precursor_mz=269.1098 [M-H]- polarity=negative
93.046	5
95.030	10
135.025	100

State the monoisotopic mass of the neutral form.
270.1168
Determine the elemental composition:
C16H15FN2O
Main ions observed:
135.025 C8H4FO-, 95.030 C6H4F-, 93.046 C5H5N2-
Annotated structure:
O=C(Nc1ccncc1)C1(c2ccc(F)cc2)CCC1
Instrument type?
Bruker timsTOF Pro 2
Energy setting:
60 eV
Collision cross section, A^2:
164.6
